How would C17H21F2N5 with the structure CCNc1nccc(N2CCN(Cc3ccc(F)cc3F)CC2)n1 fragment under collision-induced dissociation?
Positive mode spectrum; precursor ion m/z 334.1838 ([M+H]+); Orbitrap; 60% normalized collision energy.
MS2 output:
m/z 44.0493|4 C2H6N+, 108.0553|4 C5H6N3+, 110.0581|2 C4H6N4+, 123.0662|3 C5H7N4+, 123.0786|6 C6H9N3+, 127.0351|100 C7H5F2+, 137.0819|12 C6H9N4+, 139.0975|16 C6H11N4+, 151.0977|11 C7H11N4+, 152.1055|10 C7H12N4+, 163.0978|7 C8H11N4+, 165.1134|33 C8H13N4+, 177.1138|3 C9H13N4+, 179.1292|6 C9H15N4+, 191.1292|4 C10H15N4+, 206.1399|5 C10H16N5+.
